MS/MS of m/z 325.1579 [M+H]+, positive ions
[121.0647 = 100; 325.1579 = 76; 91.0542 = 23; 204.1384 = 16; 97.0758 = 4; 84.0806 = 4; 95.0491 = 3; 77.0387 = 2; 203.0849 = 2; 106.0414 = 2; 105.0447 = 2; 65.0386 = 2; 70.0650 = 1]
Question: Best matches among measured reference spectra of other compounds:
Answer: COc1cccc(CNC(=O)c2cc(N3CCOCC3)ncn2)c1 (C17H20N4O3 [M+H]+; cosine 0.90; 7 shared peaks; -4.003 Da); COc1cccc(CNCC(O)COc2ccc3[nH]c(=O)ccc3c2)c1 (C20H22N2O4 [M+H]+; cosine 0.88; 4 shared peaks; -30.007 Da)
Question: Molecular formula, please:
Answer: C16H24N2O3S
Question: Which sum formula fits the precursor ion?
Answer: C16H25N2O3S+
Question: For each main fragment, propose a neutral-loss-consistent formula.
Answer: 204.1384 C13H18NO+, 121.0647 C8H9O+, 97.0758 C5H9N2+, 95.0491 C6H7O+, 91.0542 C7H7+, 84.0806 C5H10N+
Question: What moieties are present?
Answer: methoxy, tertiary amine, sulfonamide, benzene ring, piperidine
Question: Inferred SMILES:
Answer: c1(OC)cccc(CN2CCCC(NS(=O)(=O)C3CC3)C2)c1
Question: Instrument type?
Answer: Orbitrap ID-X
Question: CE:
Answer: merged NCE 20/30/45/60
